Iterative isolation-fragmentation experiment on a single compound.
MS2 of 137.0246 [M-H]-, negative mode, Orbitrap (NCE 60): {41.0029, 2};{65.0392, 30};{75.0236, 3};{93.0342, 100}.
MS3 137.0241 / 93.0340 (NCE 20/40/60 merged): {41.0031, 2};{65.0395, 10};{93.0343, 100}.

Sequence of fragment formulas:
C7H5O3-, minus CO2 gives C6H5O-
- Write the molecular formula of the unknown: C7H6O3
- What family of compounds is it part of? Benzenoids > Benzene and substituted derivatives > Benzoic acids and derivatives
- Biosynthetic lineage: Shikimates and Phenylpropanoids / Phenolic acids (C6-C1)
- Connectivity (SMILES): O=C(O)c1ccccc1O
- What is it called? salicylic acid
